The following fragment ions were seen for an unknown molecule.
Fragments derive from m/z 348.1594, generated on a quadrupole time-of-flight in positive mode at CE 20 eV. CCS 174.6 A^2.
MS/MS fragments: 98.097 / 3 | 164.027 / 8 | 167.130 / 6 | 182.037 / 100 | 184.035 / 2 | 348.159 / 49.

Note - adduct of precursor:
[M+H]+
What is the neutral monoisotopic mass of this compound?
347.1513
m/z 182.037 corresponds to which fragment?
C9H9ClNO+
Which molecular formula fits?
C17H22ClN5O
Rings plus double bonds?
9
Give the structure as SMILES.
CCNc1ccc(Cl)cc1C(=O)N1CCC(Cn2ccnn2)CC1
